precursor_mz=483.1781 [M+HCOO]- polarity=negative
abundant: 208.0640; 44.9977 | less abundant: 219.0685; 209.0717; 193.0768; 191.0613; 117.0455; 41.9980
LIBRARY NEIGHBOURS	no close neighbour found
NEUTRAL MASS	438.1804
CANDIDATE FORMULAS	C15H28F2N8OS2 (+0.8 ppm), C25H22N6O2 (-1.2 ppm), C20H30F3O5P (+3.7 ppm), C11H28F2N8O6S (-4.9 ppm); 102 CHNOPSFCl formulas within 5 ppm
FORMULA	C25H22N6O2
DIAGNOSTIC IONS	41.9980 = cyanate
SMILES	COc1ccccc1-n1nnc(C(=O)NCCc2c[nH]c3ccccc23)c1-c1ccccn1
INSTRUMENT	Orbitrap ID-X
COLLISION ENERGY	60% (normalized)
